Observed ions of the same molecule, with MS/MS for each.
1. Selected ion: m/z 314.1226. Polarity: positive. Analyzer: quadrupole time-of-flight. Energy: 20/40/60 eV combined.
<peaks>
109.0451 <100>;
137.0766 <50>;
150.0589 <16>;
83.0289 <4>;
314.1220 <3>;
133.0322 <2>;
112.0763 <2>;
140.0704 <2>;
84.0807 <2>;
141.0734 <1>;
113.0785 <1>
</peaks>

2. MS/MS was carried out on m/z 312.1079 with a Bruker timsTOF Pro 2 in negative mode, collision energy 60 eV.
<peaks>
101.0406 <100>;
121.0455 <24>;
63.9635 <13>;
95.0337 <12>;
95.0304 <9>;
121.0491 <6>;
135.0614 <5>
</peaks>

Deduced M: 313.1153 from 314.1226 as [M+H]+; 313.1152 from 312.1079 as [M-H]-.
FORMULA: C15H20FNO3S
FRAGMENTS: from the [M+H]+ precursor, 150.0589 C5H12NO2S+; 137.0766 C9H10F+; 109.0451 C7H6F+
SMILES: CCC(C(=O)NC1CCS(=O)(=O)CC1)c1ccc(F)cc1
